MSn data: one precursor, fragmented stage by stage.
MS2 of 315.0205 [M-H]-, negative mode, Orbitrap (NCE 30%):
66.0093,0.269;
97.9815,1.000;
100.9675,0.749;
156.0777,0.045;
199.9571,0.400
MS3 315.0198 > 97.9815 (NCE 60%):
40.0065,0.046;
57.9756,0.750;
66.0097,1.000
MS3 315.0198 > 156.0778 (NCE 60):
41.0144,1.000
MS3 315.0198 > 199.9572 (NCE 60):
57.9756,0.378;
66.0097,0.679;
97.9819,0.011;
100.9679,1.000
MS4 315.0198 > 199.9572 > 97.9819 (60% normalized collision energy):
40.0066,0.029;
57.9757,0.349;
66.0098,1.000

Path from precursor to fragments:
C8H10F3N4O2S2- -(C6H10F3NO2S)-> C2N3S-
C8H10F3N4O2S2- -(C5H9NO2)-> C3HF3N3S2- -(CHF3S)-> C2N3S-
1. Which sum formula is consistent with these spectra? C8H11F3N4O2S2
2. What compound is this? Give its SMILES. CC(CO)CNC(=O)Nc1nnc(SC(F)(F)F)s1
